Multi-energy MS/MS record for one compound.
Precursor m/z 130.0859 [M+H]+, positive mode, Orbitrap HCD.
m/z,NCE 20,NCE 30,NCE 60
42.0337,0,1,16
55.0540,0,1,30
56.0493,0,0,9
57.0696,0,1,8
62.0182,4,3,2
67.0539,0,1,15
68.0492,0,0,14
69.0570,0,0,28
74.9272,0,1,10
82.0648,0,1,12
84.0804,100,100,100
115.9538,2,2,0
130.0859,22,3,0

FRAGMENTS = 84.0804 C5H10N+, 82.0648 C5H8N+, 69.0570 C4H7N+, 68.0492 C4H6N+, 67.0539 C5H7+, 55.0540 C4H7+, 42.0337 C2H4N+
FORMULA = C6H11NO2
SMILES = CC1CCNC1C(=O)O
NAME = 3-methylpyrrolidine-2-carboxylic acid
